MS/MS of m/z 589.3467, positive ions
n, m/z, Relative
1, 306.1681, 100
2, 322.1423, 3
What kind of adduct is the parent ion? [2M+Na]+
Anyone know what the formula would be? C15H25NO4
Fragment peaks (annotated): 306.1681 C15H25NNaO4+
Instrument: Bruker timsTOF Pro 2
Energy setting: 20/40/60 eV combined
Collision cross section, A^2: 230.5
